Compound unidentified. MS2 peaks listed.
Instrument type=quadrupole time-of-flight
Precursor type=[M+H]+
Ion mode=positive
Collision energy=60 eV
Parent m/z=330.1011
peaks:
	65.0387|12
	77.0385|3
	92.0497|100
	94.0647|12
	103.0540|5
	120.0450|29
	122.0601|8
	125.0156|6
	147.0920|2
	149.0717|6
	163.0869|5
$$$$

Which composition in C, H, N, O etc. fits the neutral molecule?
C17H16ClN3O2
Structure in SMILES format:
Cc1cncc(C(=O)N2CCNC(=O)C2c2ccccc2Cl)c1
